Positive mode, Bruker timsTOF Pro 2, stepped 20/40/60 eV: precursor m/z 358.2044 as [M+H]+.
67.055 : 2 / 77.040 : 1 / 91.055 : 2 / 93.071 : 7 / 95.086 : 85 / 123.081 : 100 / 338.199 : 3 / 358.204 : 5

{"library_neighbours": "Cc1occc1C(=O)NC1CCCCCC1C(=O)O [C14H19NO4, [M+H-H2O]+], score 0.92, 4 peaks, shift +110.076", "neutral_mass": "357.1965", "formula": "C19H24FN5O", "fragments": "338.199 C19H24N5O+, 123.081 C8H11O+, 95.086 C7H11+", "name": "5-(4-{bicyclo[4.1.0]heptane-1-carbonyl}-6-fluoro-6-methyl-1,4-diazepan-1-yl)pyrazine-2-carbonitrile", "smiles": "CC1(F)CN(C(=O)C23CCCCC2C3)CCN(c2cnc(C#N)cn2)C1"}
